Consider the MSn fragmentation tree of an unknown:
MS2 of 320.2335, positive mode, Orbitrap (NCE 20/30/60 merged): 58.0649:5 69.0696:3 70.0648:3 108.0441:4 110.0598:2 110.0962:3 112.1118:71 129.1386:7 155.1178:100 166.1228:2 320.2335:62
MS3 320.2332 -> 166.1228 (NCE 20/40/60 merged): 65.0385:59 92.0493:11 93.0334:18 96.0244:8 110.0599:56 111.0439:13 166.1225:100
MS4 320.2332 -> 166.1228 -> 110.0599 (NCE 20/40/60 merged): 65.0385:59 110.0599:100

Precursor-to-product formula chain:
C18H30N3O2+ -(C8H14N2O)-> C10H16NO+ -(C4H8)-> C6H8NO+
adduct: [M+H]+
formula: C18H29N3O2
smiles: CCCCOc1ccc(NC(=O)NCC2CCN(C)CC2)cc1
